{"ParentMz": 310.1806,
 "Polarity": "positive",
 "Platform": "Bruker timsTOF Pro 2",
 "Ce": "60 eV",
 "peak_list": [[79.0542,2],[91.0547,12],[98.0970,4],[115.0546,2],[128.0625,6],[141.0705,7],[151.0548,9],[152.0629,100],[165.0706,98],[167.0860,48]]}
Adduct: [M+H]+
Neutral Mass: 309.1729
Precursor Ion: C20H24NO2+
Fragments: 167.0860 C13H11+, 165.0706 C13H9+, 98.0970 C6H12N+, 91.0547 C7H7+
Diagnostic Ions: 91.0547 = benzyl/tropylium
Formula: C20H23NO2
Rdbe: 10
Groups: amide; alcohol; benzene ring
Smiles: O=C(C(c1ccccc1)c1ccccc1)N1CCCC(O)CC1
